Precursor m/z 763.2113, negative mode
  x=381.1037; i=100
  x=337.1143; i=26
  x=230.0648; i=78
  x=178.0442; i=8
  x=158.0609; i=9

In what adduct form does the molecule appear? [2M-H]-
What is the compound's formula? C19H18N4O3S
What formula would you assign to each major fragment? 178.0442 C8H8N3S-; 158.0609 C10H8NO-
Which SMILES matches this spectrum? Cc1nc(-c2cnn(C)c2)sc1C(=O)N1Cc2ccccc2CC1C(=O)O
Instrument: Bruker timsTOF Pro 2
Energy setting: 40 eV
CCS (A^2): 263.9
